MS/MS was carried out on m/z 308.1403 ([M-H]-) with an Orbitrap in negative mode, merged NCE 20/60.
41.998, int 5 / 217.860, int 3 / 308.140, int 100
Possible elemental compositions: C18H19N3O2 (-0.5 ppm), C8H17F2N9O2 (+0.8 ppm), C10H21ClFN7O (-1.4 ppm), C15H23ClF3N (+1.5 ppm); 14 CHNOPSFCl formulas within 5 ppm
Elemental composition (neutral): C18H19N3O2
Which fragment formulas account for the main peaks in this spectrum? 41.998 CNO-
What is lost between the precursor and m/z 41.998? C17H18N2O
Diagnostic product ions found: 41.998 = cyanate
Can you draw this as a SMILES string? O=C(Nc1cccc(C(=O)N2CCCCC2)c1)c1ccncc1
